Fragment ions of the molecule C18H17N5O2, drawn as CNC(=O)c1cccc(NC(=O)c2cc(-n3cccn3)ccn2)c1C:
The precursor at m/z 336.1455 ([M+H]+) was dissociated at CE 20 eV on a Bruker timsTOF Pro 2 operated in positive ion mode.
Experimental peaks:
Large (30-100%): m/z 147.0922 [C9H11N2+]; 305.1041 [C17H13N4O2+]; 336.1463 [C18H18N5O2+]
Medium (5-30%): m/z 144.0561 [C8H6N3+]; 172.0512 [C9H6N3O+]; 318.1357 [C18H16N5O+]
Small (0-5%): m/z 261.1142 [C16H13N4+]; 279.1254 [C16H15N4O+]; 287.0930 [C17H11N4O+]
CCS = 175.2
